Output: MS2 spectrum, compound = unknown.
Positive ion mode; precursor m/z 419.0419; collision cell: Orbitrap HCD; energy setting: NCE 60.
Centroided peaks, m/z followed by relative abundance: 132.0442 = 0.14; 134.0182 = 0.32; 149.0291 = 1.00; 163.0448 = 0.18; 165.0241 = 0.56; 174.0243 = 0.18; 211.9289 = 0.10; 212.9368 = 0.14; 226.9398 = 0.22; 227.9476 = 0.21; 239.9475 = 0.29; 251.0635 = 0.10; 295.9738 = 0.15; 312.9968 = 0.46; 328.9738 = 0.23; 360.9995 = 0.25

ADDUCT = [M+H]+
NEUTRAL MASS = 418.0351
FRAGMENTS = 360.9995 C16H14BrN2OS+; 328.9738 C15H10BrN2S+; 295.9738 C12H11BrNOS+; 251.0635 C15H11N2S+; 174.0243 C9H6N2S+
FORMULA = C19H19BrN2O2S
RDBE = 11
GROUPS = alcohol, methoxy, benzene ring, thiazole, aryl bromide
SMILES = COc1ccccc1N=c1scc(-c2ccc(Br)cc2)n1CCCO
NAME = 3-(4-(4-bromophenyl)-2-[(2-methoxyphenyl)imino]-1,3-thiazol-3(2H)-yl)-1-propanol
